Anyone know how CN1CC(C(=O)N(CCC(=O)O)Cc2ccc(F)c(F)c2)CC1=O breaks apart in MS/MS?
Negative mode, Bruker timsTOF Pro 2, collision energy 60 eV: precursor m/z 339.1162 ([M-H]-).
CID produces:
strong (>30%): 110.023 113.021 168.027 196.056
medium (5-30%): 96.010 98.060 181.050 196.021 211.075
